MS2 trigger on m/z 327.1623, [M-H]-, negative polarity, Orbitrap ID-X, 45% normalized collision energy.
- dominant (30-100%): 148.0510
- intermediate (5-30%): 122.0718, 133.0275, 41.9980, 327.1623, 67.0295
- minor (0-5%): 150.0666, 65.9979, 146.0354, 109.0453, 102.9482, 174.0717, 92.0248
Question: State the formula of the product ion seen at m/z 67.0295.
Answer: C3H3N2-
Question: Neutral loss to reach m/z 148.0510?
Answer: C11H14FN
Question: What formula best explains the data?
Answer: C18H21FN4O
Question: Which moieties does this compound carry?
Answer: urea; benzene ring; pyrrolidine; pyrimidine; aryl fluoride
Question: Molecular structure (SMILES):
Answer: CCc1ncc(NC(=O)N2CCC(Cc3ccc(F)cc3)C2)cn1
